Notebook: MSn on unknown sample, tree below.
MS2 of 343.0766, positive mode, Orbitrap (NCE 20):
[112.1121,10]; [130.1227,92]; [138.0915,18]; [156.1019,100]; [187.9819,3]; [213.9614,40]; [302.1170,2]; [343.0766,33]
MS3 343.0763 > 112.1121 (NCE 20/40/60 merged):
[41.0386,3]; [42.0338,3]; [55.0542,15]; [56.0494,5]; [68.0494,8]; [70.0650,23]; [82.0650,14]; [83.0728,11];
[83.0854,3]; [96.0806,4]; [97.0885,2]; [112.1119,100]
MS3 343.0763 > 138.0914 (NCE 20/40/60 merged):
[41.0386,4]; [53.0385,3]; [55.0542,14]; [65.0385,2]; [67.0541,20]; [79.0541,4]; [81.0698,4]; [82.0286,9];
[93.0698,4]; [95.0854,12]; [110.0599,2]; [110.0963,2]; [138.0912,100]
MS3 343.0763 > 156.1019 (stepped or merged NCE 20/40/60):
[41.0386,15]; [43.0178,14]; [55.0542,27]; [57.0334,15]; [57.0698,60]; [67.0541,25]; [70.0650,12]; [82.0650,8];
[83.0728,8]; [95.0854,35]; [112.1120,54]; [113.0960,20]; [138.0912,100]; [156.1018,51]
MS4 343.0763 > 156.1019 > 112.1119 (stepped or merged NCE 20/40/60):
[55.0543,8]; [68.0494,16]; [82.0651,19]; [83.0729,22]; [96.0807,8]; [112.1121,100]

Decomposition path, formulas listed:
C13H20BrN4O2+ -(C6H6BrN3O2)-> C7H14N+
C13H20BrN4O2+ -(C5H8BrN3O)-> C8H12NO+
C13H20BrN4O2+ -(C5H6BrN3)-> C8H14NO2+ -(CO2)-> C7H14N+
- Which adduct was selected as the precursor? [M+H]+
- What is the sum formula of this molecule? C13H19BrN4O2
- Which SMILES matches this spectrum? CC1(C)CN(C(=O)NCc2ncc(Br)cn2)CCC1O
